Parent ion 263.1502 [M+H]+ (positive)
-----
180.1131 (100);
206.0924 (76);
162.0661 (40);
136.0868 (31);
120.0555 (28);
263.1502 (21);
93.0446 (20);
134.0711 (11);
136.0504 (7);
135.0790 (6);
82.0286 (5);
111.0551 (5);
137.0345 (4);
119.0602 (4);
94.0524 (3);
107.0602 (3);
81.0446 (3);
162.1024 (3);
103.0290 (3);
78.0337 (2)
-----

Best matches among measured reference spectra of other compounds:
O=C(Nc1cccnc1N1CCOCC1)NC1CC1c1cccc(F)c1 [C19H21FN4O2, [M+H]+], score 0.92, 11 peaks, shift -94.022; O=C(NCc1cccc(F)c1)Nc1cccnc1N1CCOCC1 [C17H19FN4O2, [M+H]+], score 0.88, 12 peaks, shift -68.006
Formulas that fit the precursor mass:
C13H18N4O2 (-0.2 ppm), C13H26OS2 (+1.6 ppm), C10H19FN4O3 (-4.6 ppm), C12H22O6 (+4.9 ppm); 6 CHNOPSFCl formulas within 5 ppm
Elemental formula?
C13H18N4O2
2D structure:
C1CN(c2ncccc2NC(=O)NC2CC2)CCO1
Instrument:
Orbitrap ID-X, MSn scans merged into one pseudo-MS2
CE:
NCE 20/30/40/60 merged
